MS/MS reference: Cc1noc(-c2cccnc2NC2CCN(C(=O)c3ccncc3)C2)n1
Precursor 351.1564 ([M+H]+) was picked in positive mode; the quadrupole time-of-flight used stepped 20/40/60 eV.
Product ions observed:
        mz  Rel. Int.
  106.0291         73
  117.0452         42
  145.0404        166
  163.0511        140
  169.0644         49
  173.0713         41
  191.0826        111
  196.0749        178
  209.0842        117
  221.0830         47
  224.1189         73
  235.0979         55
  249.1144         46
  250.1219         68
  251.1292        119
  351.1565        999
CCS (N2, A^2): 183.3
